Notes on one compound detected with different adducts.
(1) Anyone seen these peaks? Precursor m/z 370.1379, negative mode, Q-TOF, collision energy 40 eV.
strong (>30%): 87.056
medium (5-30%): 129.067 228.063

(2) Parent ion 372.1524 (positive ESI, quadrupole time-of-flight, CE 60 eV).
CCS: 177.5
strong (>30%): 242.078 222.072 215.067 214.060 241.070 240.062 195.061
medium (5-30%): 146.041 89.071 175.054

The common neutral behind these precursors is 371.1452 from 370.1379 as [M-H]-, 371.1451 from 372.1524 as [M+H]+.
Question: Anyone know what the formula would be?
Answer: C20H19F2N3O2
Question: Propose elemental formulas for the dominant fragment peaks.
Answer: from the [M-H]- precursor, 228.063 C14H8F2N-, 129.067 C5H9N2O2-, 87.056 C3H7N2O-
Question: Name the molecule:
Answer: 3-[5-fluoro-2-(4-fluorophenyl)-1H-indol-3-yl]-N-[(methylcarbamoyl)methyl]propanamide
Question: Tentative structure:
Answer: CNC(=O)CNC(=O)CCc1c(-c2ccc(F)cc2)[nH]c2ccc(F)cc12
